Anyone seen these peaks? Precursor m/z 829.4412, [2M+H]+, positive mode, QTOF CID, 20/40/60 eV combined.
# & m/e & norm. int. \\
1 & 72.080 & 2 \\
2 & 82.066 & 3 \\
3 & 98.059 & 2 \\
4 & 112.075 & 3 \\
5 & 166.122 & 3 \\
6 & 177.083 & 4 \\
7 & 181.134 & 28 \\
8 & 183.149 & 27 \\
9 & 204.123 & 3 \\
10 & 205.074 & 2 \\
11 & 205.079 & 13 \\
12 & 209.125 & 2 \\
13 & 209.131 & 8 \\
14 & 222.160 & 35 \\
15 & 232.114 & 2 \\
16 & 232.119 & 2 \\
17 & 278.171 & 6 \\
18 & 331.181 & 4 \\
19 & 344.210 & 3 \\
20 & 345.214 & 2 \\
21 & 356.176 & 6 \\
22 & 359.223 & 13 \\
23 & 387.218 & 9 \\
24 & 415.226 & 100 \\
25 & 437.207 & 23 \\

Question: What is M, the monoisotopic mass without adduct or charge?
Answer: 414.2180
Question: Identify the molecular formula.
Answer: C21H27FN6O2
Question: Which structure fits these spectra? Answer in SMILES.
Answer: C1CCCN1C(=O)C1CCN(C(=O)C(Cc2ccc(F)cc2)n2nnnc2C)CC1
